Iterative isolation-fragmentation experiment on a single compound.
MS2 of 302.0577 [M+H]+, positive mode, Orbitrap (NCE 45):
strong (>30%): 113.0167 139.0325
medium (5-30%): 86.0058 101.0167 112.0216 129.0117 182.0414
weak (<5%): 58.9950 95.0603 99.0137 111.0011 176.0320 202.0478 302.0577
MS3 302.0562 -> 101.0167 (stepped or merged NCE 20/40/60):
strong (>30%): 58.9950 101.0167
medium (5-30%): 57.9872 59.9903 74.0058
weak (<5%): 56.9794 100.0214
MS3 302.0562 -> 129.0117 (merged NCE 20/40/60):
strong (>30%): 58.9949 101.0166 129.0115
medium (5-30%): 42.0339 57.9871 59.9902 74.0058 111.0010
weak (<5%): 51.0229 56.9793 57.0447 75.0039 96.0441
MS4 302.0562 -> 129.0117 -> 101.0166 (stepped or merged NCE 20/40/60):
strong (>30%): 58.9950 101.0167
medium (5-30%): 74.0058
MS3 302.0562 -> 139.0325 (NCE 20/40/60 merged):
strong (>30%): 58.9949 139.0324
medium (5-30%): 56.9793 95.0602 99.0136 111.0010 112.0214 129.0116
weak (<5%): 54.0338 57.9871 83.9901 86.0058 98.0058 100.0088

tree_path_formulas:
C12H11F3N3OS+ -(C9H6F3NO)-> C3H5N2S+
C12H11F3N3OS+ -(C6H4F3NO)-> C6H7N2S+
1. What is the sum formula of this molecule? C12H10F3N3OS
2. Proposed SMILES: c1(C(F)(F)F)cc(OC2CN(c3nccs3)C2)ccn1
